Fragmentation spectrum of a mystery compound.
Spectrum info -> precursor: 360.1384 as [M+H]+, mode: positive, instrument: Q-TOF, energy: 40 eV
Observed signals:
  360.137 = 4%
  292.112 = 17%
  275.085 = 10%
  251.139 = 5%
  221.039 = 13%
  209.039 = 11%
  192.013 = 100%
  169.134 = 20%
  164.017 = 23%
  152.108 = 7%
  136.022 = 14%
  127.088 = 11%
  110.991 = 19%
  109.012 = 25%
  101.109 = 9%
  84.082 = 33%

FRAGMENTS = 292.112 C14H18N3O2S+, 275.085 C14H15N2O2S+, 192.013 C9H6NO2S+, 169.134 C9H17N2O+, 164.017 C8H6NOS+, 136.022 C7H6NS+, 127.088 C6H11N2O+, 84.082 C5H10N+
DIAGNOSTIC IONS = 84.082 = tetrahydropyridinium (piperidine type)
FORMULA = C18H21N3O3S
SMILES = O=C(NC1CCN(C(=O)Cc2coc(-c3cccs3)n2)CC1)C1CC1
